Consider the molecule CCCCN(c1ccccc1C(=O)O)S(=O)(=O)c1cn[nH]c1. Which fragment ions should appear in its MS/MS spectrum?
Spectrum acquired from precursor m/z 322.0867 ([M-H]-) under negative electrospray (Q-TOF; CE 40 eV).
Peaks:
strong (>30%): 65.0153 116.0500 129.9838 130.0656 157.0644 158.0724 251.0861
medium (5-30%): 101.9664 102.9736 192.1029 214.1350 242.1308
